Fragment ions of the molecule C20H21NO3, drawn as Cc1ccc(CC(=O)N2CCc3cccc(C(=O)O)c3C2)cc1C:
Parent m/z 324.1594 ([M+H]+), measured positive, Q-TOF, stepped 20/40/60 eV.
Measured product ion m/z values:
strong (>30%): 160.076
medium (5-30%): 91.055 119.086 324.160
weak (<5%): 103.055 105.070 115.055 178.087 306.149
